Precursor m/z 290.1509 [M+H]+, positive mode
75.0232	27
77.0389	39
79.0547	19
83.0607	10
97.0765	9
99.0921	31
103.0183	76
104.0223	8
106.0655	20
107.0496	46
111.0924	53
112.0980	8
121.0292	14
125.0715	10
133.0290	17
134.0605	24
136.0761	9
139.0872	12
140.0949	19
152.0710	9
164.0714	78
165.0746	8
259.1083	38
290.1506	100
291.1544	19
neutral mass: 289.1426
formula: C15H19N3O3
fragments: 259.1083 C14H15N2O3+, 164.0714 C9H10NO2+, 111.0924 C6H11N2+, 107.0496 C7H7O+, 103.0183 C7H3O+, 99.0921 C5H11N2+, 77.0389 C6H5+, 75.0232 C6H3+
smiles: CCCCc1noc(COc2ccc(C(=O)NC)cc2)n1
name: 4-[(3-butyl-1,2,4-oxadiazol-5-yl)methoxy]-N-methylbenzamide
instrument: Bruker timsTOF Pro 2
collision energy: stepped 20/40/60 eV
ccs: 177.5
